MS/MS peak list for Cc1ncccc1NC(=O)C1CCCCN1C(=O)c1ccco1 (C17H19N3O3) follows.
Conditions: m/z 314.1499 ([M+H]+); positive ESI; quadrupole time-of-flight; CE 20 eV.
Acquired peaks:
MAJOR (30-100%): [178.0868 [C10H12NO2+]; 206.0817 [C11H12NO3+]; 314.1510 [C17H20N3O3+]]
MODERATE (5-30%): [109.0768 [C6H9N2+]; 203.0821 [C11H11N2O2+]]
MINOR (0-5%): [95.0135 [C5H3O2+]]
